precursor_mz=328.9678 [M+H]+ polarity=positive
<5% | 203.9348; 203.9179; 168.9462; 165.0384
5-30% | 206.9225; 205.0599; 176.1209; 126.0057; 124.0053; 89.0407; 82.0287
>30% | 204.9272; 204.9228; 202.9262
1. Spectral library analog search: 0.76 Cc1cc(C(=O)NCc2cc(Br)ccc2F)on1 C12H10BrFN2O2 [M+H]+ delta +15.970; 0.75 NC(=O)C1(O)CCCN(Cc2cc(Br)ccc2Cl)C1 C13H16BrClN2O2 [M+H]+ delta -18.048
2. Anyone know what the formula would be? C12H10BrClN2O2
3. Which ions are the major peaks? 203.9348 C7H6BrCl+; 202.9262 C7H5BrCl+; 82.0287 C4H4NO+
4. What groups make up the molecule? amide; benzene ring; aryl chloride; aryl bromide
5. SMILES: O=C(Cc1ccon1)NCc1ccc(Br)cc1Cl
6. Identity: N-[(4-bromo-2-chlorophenyl)methyl]-2-(1,2-oxazol-3-yl)acetamide
7. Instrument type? Bruker timsTOF Pro 2
8. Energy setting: 40 eV
9. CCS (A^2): 164.4
